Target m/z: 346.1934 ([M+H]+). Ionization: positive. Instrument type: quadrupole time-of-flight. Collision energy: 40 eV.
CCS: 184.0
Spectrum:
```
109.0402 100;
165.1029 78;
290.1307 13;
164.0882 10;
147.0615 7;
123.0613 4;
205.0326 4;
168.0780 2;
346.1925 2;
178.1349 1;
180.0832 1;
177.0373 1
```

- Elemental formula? C19H24FN3O2
- Which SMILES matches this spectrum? Cc1c(C(=O)N2CC(O)CC2c2ccc(F)cc2)cnn1CC(C)C
- What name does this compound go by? 5-(4-fluorophenyl)-1-[5-methyl-1-(2-methylpropyl)-1H-pyrazole-4-carbonyl]pyrrolidin-3-ol
